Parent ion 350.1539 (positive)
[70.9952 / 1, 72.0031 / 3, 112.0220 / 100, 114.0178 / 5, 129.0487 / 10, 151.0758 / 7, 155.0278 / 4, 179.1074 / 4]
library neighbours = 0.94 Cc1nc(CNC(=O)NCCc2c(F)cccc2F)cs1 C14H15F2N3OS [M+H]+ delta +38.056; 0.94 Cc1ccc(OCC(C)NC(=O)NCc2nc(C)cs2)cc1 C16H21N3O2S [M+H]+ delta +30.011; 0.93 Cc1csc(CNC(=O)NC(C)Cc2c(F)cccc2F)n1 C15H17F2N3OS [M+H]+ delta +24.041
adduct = [M+H]+
neutral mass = 349.1460
candidate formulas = C17H20F5NO (+0.3 ppm), C17H23N3O3S (+1.7 ppm), C11H24N7O2PS (+4.7 ppm), C17H26ClF2NS (+6.8 ppm), C12H27ClF2N3O2P (-8.9 ppm); 63 CHNOPSFCl formulas within 10 ppm
formula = C17H23N3O3S
fragments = 179.1074 C11H15O2+; 155.0278 C6H7N2OS+; 151.0758 C9H11O2+; 129.0487 C5H9N2S+; 112.0220 C5H6NS+
smiles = COc1ccc(CCCNC(=O)NCc2nc(C)cs2)cc1OC
instrument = Bruker timsTOF Pro 2
collision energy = 40 eV
ccs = 175.1
